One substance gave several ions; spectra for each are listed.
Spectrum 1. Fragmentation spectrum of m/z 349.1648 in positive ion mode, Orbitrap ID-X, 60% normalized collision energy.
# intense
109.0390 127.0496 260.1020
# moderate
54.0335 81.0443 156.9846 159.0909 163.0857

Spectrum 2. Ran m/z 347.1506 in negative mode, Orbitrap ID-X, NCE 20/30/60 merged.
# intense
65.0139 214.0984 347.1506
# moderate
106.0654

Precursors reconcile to 348.1575 from 349.1648 as [M+H]+, 348.1579 from 347.1506 as [M-H]-.
{"formula": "C20H20N4O2", "fragments": "from the [M-H]- precursor, 214.0984 C12H12N3O-", "smiles": "Cc1ccc(NC(=O)c2cc(C(=O)Nc3ccc(C)cc3)n(C)n2)cc1", "name": "1-methyl-N~3~,N~5~-bis(4-methylphenyl)-1H-pyrazole-3,5-dicarboxamide"}
